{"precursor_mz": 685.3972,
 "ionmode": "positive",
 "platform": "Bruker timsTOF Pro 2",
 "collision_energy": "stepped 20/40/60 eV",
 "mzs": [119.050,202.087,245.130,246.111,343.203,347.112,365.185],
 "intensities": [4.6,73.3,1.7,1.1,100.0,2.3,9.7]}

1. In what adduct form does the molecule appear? [2M+H]+
2. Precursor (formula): C40H53N4O6+
3. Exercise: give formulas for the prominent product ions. 343.203 C20H27N2O3+; 202.087 C12H12NO2+; 119.050 C8H7O+
4. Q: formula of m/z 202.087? C12H12NO2+
5. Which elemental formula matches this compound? C20H26N2O3
6. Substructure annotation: amide, lactam, benzene ring, morpholine
7. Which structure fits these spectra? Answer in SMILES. O=C1CCCN1Cc1cccc(C(=O)N2CCOC3CCCCC32)c1
